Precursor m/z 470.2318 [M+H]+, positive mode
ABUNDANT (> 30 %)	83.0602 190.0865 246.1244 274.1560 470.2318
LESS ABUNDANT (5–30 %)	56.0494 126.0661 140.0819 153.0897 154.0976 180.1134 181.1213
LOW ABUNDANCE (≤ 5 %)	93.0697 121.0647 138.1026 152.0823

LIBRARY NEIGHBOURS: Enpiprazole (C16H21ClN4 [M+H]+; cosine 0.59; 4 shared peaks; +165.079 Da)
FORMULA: C25H32ClN5O2
CLASS: Organoheterocyclic compounds > Diazinanes > Piperazines
SMILES: CCc1nn(CCCN2CCN(c3cccc(Cl)c3)CC2)c(=O)n1CCOc1ccccc1
NAME: nefazodone
INSTRUMENT: Orbitrap ID-X
COLLISION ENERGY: NCE 20/45/60 merged
